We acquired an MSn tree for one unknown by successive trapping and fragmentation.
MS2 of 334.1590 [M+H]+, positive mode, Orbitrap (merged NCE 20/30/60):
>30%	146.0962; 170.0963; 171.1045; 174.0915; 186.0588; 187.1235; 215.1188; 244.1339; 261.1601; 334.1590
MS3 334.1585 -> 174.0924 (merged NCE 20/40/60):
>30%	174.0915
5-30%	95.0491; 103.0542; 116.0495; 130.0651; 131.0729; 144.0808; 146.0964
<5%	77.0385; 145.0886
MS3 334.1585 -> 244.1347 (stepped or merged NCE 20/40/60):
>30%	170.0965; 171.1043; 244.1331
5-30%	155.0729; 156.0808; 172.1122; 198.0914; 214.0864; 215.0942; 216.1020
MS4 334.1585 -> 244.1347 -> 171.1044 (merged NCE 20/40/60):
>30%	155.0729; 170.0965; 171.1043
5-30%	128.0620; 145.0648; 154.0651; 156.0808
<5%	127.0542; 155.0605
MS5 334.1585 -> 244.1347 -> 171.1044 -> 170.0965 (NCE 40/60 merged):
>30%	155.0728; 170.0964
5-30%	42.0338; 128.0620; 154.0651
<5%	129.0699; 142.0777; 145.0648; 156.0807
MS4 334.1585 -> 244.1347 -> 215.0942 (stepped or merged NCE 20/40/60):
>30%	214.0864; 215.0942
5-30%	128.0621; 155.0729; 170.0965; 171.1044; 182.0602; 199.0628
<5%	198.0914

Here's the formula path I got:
C17H24N3O2S+ -(C2H6N2S)-> C15H18NO2+ -(C3H5O2)-> C12H13N+ -(H)-> C12H12N+
C17H24N3O2S+ -(C2H6N2S)-> C15H18NO2+ -(C2H5)-> C13H13NO2+
Formula	C17H23N3O2S
Smiles	CCOC(=O)C1=C(C)NC(SC)=NC1c1ccc(N(C)C)cc1
